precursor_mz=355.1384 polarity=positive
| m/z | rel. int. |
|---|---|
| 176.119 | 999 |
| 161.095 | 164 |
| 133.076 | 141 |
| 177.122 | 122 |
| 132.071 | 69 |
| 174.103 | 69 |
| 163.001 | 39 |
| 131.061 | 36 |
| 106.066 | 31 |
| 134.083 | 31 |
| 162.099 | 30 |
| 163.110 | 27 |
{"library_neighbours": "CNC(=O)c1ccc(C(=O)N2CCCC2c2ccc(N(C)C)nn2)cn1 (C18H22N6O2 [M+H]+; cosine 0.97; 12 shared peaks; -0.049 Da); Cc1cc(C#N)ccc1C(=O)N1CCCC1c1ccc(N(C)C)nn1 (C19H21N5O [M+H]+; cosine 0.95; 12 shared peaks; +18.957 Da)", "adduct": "[M+H]+", "neutral_mass": "354.1304", "formula": "C16H17F3N4O2", "smiles": "CN(C)c1ccc(C2CCCN2C(=O)c2ccoc2C(F)(F)F)nn1", "instrument": "Bruker timsTOF Pro 2", "collision_energy": "40 eV", "ccs": "175.1"}
